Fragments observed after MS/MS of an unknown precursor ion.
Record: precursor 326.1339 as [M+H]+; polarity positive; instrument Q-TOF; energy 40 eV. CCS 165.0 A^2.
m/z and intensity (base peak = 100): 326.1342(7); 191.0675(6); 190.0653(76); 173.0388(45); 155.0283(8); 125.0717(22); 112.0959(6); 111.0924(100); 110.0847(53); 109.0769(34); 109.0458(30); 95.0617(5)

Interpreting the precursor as [M+H]+ gives M = 326.1339 - 1.0073, i.e. 325.1266 Da.
Accurate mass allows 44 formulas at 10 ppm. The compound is C15H20FN3O2S (+1.8 ppm, 7 rings plus double bonds).
Assign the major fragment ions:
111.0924 C6H11N2+, loss of C9H10FNO2S
110.0847 C6H10N2+, loss of C9H11FNO2S
109.0458 C7H6F+, loss of C8H15N3O2S; fluorobenzyl
Fragment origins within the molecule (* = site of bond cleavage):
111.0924 *c1c(C)nn(C)c1C
110.0847 *c1c(C)nn(C)c1C
109.0458 *Cc1ccccc1F
This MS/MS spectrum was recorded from Cc1nn(C)c(C)c1S(=O)(=O)NC(C)Cc1ccccc1F, which has the formula C15H20FN3O2S.
